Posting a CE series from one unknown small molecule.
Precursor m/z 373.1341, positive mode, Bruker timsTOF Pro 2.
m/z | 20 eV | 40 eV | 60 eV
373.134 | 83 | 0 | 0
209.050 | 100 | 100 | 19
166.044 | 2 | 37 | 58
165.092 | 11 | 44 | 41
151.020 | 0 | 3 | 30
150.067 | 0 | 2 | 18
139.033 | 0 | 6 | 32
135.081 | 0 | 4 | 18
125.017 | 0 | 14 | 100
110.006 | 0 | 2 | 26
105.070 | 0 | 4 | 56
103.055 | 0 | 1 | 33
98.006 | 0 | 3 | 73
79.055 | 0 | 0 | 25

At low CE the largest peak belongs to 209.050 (C8H9N4OS+); by high CE, 125.017 (C5H5N2S+) is largest.
Q: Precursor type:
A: [M+H]+
Q: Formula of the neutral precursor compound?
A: C18H20N4O3S
Q: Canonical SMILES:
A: COc1ccc(C(C)NC(=O)c2cnc(-c3cnn(C)c3)s2)c(OC)c1
